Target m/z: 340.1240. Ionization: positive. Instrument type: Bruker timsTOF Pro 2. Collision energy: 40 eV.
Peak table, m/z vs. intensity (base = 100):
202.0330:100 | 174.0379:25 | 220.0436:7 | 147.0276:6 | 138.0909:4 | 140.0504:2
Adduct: [M+H]+
Neutral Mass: 339.1154
Formula: C17H17N5OS
Smiles: Cc1ccccc1-c1nc(C(=O)N2CCn3c(C)nnc3C2)cs1
